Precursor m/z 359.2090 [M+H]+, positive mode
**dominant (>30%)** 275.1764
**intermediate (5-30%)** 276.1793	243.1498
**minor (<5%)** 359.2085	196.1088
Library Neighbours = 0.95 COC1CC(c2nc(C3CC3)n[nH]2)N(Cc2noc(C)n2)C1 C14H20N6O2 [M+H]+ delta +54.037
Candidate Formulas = C12H32ClN6O2P (+1.2 ppm), C19H26N4O3 (+3.4 ppm), C14H27ClN8O (+5.8 ppm); 43 CHNOPSFCl formulas within 10 ppm
Formula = C19H26N4O3
Fragments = 275.1764 C16H23N2O2+, 243.1498 C15H19N2O+
Groups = amide, methoxy, tertiary amine, benzene ring, pyrrolidine
Smiles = CCN(C(=O)CN1CC(OC)CC1c1nc(C)no1)c1ccccc1C
Instrument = Bruker timsTOF Pro 2
Collision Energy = 20 eV
